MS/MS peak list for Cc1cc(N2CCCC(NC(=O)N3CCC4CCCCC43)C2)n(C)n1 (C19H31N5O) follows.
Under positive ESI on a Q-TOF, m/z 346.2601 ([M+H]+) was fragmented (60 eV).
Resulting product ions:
124.088(1000) (C6H10N3+);
221.140(860) (C11H17N4O+);
150.103(844) (C8H12N3+);
67.054(597) (C5H7+);
178.133(524) (C10H16N3+);
109.102(482) (C8H13+);
206.117(360) (C10H14N4O+);
164.119(355) (C9H14N3+);
163.111(335);
110.072(333) (C5H8N3+);
81.070(326) (C6H9+);
122.072(280) (C6H8N3+);
79.054(176) (C6H7+);
152.108(173) (C9H14NO+);
95.086(147) (C7H11+);
107.086(135) (C8H11+)
Collision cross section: 191.7
